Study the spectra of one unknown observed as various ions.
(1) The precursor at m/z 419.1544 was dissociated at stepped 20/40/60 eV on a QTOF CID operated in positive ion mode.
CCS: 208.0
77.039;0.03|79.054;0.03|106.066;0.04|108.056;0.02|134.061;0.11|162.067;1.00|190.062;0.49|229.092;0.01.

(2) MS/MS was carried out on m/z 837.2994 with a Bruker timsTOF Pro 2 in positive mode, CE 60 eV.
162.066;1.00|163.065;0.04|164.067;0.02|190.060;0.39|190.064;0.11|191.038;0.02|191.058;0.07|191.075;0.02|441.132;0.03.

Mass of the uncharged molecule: 418.1471 from 419.1544 as [M+H]+; 418.1461 from 837.2994 as [2M+H]+.
formula	C23H22N4O2S
fragments	from the [2M+H]+ precursor, 191.058 C8H7N4O2+; 162.066 C8H8N3O+
smiles	Cc1ccc(Sc2ccc(NC(=O)Cc3c(C)[nH]c4ccnn4c3=O)cc2)c(C)c1
